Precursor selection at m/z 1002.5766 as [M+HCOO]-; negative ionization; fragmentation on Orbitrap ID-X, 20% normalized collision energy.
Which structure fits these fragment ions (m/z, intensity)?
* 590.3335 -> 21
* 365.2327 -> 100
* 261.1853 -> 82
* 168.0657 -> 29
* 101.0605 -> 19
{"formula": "C53H83NO14", "fragments": "101.0605 C5H9O2-", "groups": "lactone; lactam; ketone; alcohol; methoxy; piperidine", "smiles": "COC1CC2CCC(C)C(O)(O2)C(=O)C(=O)N2CCCCC2C(=O)OC(C(C)CC2CCC(OCCO)C(OC)C2)CC(=O)C(C)C=C(C)C(O)C(OC)C(=O)C(C)CC(C)C=CC=CC=C1C", "name": "001, RAD"}
